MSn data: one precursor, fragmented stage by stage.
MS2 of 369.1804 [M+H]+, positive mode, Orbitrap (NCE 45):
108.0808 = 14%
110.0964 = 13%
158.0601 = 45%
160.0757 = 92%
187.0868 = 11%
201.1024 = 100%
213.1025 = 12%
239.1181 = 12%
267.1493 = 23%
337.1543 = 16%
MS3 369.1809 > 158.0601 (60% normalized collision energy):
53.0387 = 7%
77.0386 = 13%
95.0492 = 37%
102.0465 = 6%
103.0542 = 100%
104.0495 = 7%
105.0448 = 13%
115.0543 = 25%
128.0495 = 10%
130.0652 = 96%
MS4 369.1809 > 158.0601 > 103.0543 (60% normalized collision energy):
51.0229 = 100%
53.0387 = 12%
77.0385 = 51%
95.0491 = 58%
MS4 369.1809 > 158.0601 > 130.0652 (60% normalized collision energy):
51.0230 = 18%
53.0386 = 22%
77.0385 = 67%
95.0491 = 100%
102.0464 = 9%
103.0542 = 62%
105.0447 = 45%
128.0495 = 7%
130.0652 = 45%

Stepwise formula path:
C21H25N2O4+ -(C11H17NO3)-> C10H8NO+ -(C2HNO)-> C8H7+
C21H25N2O4+ -(C11H17NO3)-> C10H8NO+ -(CO)-> C9H8N+
{"formula": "C21H24N2O4", "class": "Organoheterocyclic compounds > Indolizidines", "smiles": "COC(=O)C1=COC(C)C2CN3CCC4(C(=O)Nc5ccccc54)C3CC12", "name": "Uncarine A"}
